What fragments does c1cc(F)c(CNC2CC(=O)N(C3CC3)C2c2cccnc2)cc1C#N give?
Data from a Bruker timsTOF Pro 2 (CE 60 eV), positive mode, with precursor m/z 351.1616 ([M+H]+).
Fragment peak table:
80.050	6
92.050	10
93.058	11
94.066	8
106.066	4
107.030	12
107.071	3
117.058	8
119.062	5
120.082	4
130.066	4
132.082	4
133.079	2
134.041	100
